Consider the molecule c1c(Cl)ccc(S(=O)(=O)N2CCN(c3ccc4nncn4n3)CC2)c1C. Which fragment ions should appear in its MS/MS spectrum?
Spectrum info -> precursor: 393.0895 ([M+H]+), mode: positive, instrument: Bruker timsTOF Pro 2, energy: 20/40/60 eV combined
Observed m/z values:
major [> 30 %] at m/z 393.0907 [C16H18ClN6O2S+].
moderate [5–30 %] at m/z 121.0513 [C5H5N4+], 135.0754, 148.0648, 149.0725, 162.0780 [C7H8N5+], 175.0802, 176.0930 [C8H10N5+], 203.1045 [C9H11N6+].
minor [≤ 5 %] at m/z 83.0607 [C4H7N2+], 84.0685 [C4H8N2+], 108.0681, 120.0626, 121.0762, 122.0738, 134.0659, 136.0842, 147.0673 [C7H7N4+], 150.0879, 174.0777 [C8H8N5+].
Collision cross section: 188.7
